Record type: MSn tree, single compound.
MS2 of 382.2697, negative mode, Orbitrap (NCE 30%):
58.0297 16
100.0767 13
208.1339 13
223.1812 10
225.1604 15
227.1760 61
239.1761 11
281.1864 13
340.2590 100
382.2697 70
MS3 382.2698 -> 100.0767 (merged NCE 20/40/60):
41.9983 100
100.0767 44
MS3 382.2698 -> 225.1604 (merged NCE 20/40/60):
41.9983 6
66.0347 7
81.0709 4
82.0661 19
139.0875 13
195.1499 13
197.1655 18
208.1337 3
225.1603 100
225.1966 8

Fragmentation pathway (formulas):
C20H36N3O4- -(C15H26N2O3)-> C5H10NO-
C20H36N3O4- -(C8H15NO2)-> C12H21N2O2-
{"adduct": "[M-H]-", "formula": "C20H37N3O4", "smiles": "CCCCC(C=O)NC(=O)C(CC(C)C)NC(=O)C(CC(C)C)NC(C)=O", "name": "Calpain inhibitor I"}
